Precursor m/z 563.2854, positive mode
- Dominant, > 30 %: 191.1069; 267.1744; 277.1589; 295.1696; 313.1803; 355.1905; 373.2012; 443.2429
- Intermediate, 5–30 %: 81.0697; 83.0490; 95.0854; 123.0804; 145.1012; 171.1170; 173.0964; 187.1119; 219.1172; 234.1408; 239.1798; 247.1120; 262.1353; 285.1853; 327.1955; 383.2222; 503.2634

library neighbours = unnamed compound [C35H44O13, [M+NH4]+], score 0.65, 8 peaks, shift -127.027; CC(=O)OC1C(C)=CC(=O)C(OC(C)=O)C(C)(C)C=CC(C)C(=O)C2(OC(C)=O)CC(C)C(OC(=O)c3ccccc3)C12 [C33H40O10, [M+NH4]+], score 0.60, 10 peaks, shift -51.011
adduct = [M+H]+
formula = C30H42O10
precursor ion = C30H43O10+
class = Lipids and lipid-like molecules > Prenol lipids > Diterpenoids
smiles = CCCC(=O)OC1C(C)CC2(OC(C)=O)C(=O)C3(C)C4CC(C)(C)C(OC(C)=O)C4C(=O)C3(C)C(OC(C)=O)C12
instrument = Orbitrap ID-X, MSn scans merged into one pseudo-MS2
collision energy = merged NCE 15/20/40/60
